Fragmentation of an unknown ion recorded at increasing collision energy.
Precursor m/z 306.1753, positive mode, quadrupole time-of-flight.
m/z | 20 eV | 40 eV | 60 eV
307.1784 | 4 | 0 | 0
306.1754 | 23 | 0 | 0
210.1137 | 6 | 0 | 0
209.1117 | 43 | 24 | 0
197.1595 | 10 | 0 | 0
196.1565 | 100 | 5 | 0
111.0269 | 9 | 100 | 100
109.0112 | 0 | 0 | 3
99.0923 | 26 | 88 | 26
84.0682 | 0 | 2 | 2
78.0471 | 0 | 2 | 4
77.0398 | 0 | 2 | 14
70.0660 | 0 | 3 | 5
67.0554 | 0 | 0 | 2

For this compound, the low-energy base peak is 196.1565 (C9H18N5+) and the high-energy base peak is 111.0269 (C6H7S+).
Question: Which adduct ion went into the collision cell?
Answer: [M+H]+
Question: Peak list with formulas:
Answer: 209.1117 C11H17N2S+, 196.1565 C9H18N5+, 111.0269 C6H7S+, 99.0923 C5H11N2+
Question: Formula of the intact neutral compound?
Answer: C15H23N5S
Question: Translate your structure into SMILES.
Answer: c1sccc1C(C)N1CCN(Cc2nnc(C)n2C)CC1
